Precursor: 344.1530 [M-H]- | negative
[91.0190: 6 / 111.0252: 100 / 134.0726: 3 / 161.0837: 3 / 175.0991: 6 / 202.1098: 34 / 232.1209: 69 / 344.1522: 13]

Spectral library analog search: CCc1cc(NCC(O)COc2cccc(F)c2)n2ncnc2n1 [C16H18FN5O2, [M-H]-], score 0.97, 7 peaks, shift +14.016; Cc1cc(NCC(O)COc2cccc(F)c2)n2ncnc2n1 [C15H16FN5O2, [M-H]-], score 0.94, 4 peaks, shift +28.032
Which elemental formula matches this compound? C17H20FN5O2
Fragmentation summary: 232.1209 C11H14N5O-, 202.1098 C10H12N5-, 175.0991 C9H11N4-, 161.0837 C8H9N4-, 111.0252 C6H4FO-, 91.0190 C6H3O-
Write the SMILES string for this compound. CC(C)c1cc(NCC(O)COc2cccc(F)c2)n2ncnc2n1
Instrument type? Bruker timsTOF Pro 2
Energy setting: 20/40/60 eV combined
Collision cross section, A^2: 188.4
